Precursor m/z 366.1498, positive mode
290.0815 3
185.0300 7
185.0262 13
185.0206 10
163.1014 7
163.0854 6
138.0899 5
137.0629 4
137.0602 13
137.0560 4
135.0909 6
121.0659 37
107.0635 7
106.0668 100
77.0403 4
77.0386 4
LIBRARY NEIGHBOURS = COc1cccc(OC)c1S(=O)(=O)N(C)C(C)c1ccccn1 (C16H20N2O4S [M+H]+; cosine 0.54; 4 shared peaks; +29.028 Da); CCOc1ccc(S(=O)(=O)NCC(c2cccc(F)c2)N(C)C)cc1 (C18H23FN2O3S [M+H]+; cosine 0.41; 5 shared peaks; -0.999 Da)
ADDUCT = [M+NH4]+
NEUTRAL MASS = 348.1144
CANDIDATE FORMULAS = C22H17FO3 (-0.6 ppm), C13H26ClFO5S (-4.0 ppm), C17H20N2O4S (+4.6 ppm), C12H21ClN6O2S (+7.0 ppm); 93 CHNOPSFCl formulas within 10 ppm
FORMULA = C17H20N2O4S
DIAGNOSTIC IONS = 77.0386 = phenyl
SMILES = c1(NS(=O)(=O)c2ccc(OC)cc2C)ccc(CC(=O)NC)cc1
INSTRUMENT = Bruker timsTOF Pro 2
COLLISION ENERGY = 40 eV
CCS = 186.6
